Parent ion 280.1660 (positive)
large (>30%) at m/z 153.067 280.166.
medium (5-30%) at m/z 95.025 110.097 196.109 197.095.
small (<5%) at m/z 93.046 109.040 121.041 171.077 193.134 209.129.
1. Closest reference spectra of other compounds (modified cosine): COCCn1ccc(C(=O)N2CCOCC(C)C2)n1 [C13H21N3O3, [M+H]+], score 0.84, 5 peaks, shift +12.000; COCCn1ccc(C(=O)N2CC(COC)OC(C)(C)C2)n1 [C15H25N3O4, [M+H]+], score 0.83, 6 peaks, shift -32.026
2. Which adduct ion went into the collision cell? [M+H]+
3. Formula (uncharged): C14H21N3O3
4. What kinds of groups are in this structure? amide; methoxy; morpholine; pyrazole
5. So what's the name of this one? 2-cyclopropyl-4-[1-(2-methoxyethyl)-1H-pyrazole-3-carbonyl]morpholine
6. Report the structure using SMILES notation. c1cn(CCOC)nc1C(=O)N1CCOC(C2CC2)C1
7. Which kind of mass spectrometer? Bruker timsTOF Pro 2
8. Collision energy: stepped 20/40/60 eV
9. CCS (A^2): 166.6
